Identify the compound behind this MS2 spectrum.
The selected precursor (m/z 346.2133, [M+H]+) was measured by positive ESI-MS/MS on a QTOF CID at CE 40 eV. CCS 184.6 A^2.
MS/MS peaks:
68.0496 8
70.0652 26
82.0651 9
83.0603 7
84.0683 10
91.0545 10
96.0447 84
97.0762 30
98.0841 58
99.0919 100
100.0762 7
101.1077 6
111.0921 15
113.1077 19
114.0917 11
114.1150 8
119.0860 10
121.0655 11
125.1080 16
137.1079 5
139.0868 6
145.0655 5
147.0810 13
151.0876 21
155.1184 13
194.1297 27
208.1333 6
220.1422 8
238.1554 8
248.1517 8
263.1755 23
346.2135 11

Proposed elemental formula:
C19H27N3O3
In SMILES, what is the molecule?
Cc1ccc(OCC(O)CN2CCN(Cc3cc(C)no3)CC2)cc1
